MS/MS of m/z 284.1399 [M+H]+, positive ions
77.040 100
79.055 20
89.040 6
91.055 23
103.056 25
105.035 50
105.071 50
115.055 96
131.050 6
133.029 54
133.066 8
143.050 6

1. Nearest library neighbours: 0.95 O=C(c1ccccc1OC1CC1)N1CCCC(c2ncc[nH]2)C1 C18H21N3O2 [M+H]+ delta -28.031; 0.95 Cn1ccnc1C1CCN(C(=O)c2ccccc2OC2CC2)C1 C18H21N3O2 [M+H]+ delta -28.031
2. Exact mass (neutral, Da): 283.1321
3. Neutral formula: C16H17N3O2
4. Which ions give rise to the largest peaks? 133.029 C8H5O2+; 115.055 C9H7+; 77.040 C6H5+
5. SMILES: n1(C2CN(C(=O)c3ccccc3OC3CC3)C2)ccnc1
6. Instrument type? Bruker timsTOF Pro 2
7. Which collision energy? 60 eV
8. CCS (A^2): 166.6
